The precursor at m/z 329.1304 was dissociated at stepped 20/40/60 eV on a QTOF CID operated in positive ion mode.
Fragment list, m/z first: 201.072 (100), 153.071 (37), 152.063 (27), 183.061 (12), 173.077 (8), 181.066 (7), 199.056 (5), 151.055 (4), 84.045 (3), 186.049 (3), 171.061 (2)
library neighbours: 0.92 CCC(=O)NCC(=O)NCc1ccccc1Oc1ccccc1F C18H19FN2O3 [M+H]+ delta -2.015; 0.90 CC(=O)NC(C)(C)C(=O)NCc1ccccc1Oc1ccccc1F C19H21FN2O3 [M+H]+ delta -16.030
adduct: [M+H]+
candidate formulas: C13H20F4N2OS (-0.4 ppm), C18H17FN2O3 (+2.4 ppm), C21H16N2O2 (+5.9 ppm), C13H23F3N2S2 (-7.2 ppm), C13H20N4O4S (+7.9 ppm); 62 CHNOPSFCl formulas within 10 ppm
formula: C18H17FN2O3
precursor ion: C18H18FN2O3+
fragments: 201.072 C13H10FO+, 183.061 C13H8F+, 173.077 C12H10F+
groups: amide; lactam; benzene ring; aryl fluoride
name: N-{[2-(2-fluorophenoxy)phenyl]methyl}-5-oxopyrrolidine-2-carboxamide
smiles: O=C1CCC(C(=O)NCc2ccccc2Oc2ccccc2F)N1
